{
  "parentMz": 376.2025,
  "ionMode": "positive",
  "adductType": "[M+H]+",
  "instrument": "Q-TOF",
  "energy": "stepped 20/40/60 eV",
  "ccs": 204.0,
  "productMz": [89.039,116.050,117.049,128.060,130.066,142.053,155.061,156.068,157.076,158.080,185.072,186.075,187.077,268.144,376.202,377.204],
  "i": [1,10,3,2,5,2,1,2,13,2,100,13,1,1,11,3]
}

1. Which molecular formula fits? C23H25N3O2
2. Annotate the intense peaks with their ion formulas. 185.072 C11H9N2O+; 157.076 C10H9N2+; 130.066 C9H8N+; 116.050 C8H6N+
3. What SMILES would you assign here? Cc1ccc(OC2CCN(C(=O)c3ccc(-n4ccc(C)n4)cc3)CC2)cc1
4. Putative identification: 1-[4-(3-methyl-1H-pyrazol-1-yl)benzoyl]-4-(4-methylphenoxy)piperidine
